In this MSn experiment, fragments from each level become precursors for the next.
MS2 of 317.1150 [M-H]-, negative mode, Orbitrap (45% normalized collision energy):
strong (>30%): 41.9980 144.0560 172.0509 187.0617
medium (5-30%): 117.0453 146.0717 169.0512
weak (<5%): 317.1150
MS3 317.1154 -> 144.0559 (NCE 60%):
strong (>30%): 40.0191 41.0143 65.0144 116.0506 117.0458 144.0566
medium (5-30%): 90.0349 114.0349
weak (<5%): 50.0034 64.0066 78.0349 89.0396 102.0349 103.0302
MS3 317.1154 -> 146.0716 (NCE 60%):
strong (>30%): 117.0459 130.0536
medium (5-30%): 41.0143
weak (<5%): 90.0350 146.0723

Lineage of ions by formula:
C17H13N6O- -(C9H7N3O)-> C8H6N3-
C17H13N6O- -(C9H5N3O)-> C8H8N3-
Question: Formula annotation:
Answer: C17H14N6O
Question: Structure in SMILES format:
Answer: c1ccc2nc(CNC(=O)c3cc(-c4ccncc4)n[nH]3)[nH]c2c1
